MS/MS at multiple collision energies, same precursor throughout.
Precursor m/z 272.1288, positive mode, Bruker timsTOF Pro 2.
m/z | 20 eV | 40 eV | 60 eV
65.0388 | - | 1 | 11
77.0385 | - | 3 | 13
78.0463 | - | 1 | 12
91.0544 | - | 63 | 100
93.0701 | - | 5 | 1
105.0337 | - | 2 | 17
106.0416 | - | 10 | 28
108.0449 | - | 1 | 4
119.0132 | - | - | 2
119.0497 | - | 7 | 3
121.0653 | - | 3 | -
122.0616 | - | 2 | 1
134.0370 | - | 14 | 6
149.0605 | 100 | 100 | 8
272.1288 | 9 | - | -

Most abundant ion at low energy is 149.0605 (C9H9O2+); at high energy it is 91.0544 (C7H7+).
{"adduct": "[M+H]+", "fragments": "149.0605 C9H9O2+; 134.0370 C8H6O2+; 106.0416 C7H6O+; 105.0337 C7H5O+; 91.0544 C7H7+; 78.0463 C6H6+; 77.0385 C6H5+; 65.0388 C5H5+", "formula": "C16H17NO3", "smiles": "COc1ccc(NC(=O)c2cccc(C)c2OC)cc1", "name": "2-methoxy-N-(4-methoxyphenyl)-3-methylbenzamide"}
